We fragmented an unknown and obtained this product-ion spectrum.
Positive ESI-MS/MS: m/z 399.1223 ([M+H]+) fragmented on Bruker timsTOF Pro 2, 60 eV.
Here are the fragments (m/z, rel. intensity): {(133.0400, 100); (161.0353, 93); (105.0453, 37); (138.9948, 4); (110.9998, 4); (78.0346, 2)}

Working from [M+H]+: M = 399.1223 - 1.0073 = 398.1150 Da.
Elemental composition C20H19ClN4O3 (+1.1 ppm, RDBE 13), picked from 186 formulas within 10 ppm.
Interpretation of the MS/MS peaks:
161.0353 C8H5N2O2+, loss of C12H15ClN2O
138.9948 C7H4ClO+, loss of C13H16N4O2
133.0400 C7H5N2O+, loss of C13H15ClN2O2
110.9998 C6H4Cl+, loss of C14H16N4O3
105.0453 C6H5N2+, loss of C14H15ClN2O3
Structure: O=C(c1ccc(Cl)cc1)N1CCCN(C(=O)c2ccc3[nH]c(=O)[nH]c3c2)CC1 (C20H19ClN4O3).
